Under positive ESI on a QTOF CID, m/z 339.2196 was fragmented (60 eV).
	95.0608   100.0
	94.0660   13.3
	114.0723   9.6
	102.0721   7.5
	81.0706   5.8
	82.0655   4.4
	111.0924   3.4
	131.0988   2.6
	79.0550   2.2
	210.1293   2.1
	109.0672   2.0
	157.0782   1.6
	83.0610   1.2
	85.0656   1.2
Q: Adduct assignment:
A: [M+H]+
Q: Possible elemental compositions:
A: C17H27FN4O2 (+1.5 ppm), C17H35FOS2 (+2.9 ppm), C17H36ClO2P (-5.4 ppm); 25 CHNOPSFCl formulas within 10 ppm
Q: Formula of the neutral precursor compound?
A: C17H27FN4O2
Q: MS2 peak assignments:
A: 114.0723 C6H9FN+; 102.0721 C5H9FN+; 95.0608 C5H7N2+
Q: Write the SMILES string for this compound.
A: Cn1ccnc1CN1CC(F)CC1CNC(=O)CC1(O)CCCC1
